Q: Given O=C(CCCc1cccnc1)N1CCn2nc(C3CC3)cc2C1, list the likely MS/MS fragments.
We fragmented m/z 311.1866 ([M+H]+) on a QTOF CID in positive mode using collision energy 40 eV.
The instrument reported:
mz,intensity,formula
77.038,38,C6H5+
92.050,509,C6H6N+
94.066,26,C6H8N+
97.076,198,
106.066,151,C7H8N+
109.077,323,C6H9N2+
120.083,335,C8H10N+
121.077,707,C7H9N2+
130.066,110,C9H8N+
135.093,225,C8H11N2+
136.085,29,
148.077,625,C9H10NO+
162.103,73,C9H12N3+
164.119,999,C9H14N3+
Collision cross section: 167.1
